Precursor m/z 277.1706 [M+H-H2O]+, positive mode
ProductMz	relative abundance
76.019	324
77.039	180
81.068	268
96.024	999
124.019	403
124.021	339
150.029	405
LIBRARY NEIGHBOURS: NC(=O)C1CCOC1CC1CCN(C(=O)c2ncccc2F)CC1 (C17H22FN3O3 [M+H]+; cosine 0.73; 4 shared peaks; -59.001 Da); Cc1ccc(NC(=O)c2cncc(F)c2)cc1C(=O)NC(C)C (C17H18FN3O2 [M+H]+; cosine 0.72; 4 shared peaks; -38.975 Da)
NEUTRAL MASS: 294.1744
CANDIDATE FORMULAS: C16H23FN2O2 (-1.6 ppm), C14H28FO3P (-7.2 ppm), C15H28ClFO2 (-7.8 ppm); 15 CHNOPSFCl formulas within 10 ppm
FORMULA: C16H23FN2O2
GROUPS: amide; alcohol; pyridine; aryl fluoride
SMILES: O=C(NCC(CO)CC1CCCCC1)c1cncc(F)c1
INSTRUMENT: Bruker timsTOF Pro 2
COLLISION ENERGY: 20/40/60 eV combined
CCS: 169.8
